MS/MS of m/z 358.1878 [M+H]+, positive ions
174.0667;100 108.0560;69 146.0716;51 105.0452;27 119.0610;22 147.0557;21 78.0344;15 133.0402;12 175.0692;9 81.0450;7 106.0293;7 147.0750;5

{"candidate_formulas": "C18H23N5O3 (+1.2 ppm), C16H25F2N5S (+1.8 ppm), C13H24ClN9O (+3.6 ppm), C14H31NO7S (-4.5 ppm), C12H25F2N5O5 (-5.2 ppm); 45 CHNOPSFCl formulas within 10 ppm", "formula": "C18H23N5O3", "smiles": "Cc1cc2ncc(C(=O)NC3CCC(=O)NC3C3CCCO3)c(C)n2n1", "instrument": "Bruker timsTOF Pro 2", "collision_energy": "60 eV", "ccs": "193.4"}
